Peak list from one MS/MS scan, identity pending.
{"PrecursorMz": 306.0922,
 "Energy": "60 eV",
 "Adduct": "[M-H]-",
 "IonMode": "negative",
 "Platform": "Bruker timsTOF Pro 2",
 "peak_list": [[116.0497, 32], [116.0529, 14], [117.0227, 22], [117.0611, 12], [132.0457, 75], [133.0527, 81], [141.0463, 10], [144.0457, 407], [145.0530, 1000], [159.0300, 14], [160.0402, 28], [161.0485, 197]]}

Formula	C14H17N3O3S
Smiles	CC(C)N(CC#N)S(=O)(=O)c1ccc2c(c1)CCC(=O)N2
Name	N-(cyanomethyl)-2-oxo-N-(propan-2-yl)-1,2,3,4-tetrahydroquinoline-6-sulfonamide
